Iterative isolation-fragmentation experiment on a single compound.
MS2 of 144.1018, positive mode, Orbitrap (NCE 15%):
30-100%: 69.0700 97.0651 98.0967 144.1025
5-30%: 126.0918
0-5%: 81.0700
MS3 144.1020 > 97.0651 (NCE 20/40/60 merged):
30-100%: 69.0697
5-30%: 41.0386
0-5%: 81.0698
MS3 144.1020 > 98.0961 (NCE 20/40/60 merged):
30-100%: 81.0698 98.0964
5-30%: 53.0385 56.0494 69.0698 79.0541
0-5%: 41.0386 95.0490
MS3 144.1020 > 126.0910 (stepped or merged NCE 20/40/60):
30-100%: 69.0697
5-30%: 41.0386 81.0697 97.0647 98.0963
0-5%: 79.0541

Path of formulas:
C7H14NO2+ -(CH5NO)-> C6H9O+
C7H14NO2+ -(CH2O2)-> C6H12N+
C7H14NO2+ -(H2O)-> C7H12NO+
Q: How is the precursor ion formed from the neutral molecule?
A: [M+H]+
Q: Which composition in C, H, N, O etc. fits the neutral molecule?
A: C7H13NO2
Q: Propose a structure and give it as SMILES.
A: NCC1(C(=O)O)CCCC1
Q: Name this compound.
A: 1-(aminomethyl)cyclopentanecarboxylic acid
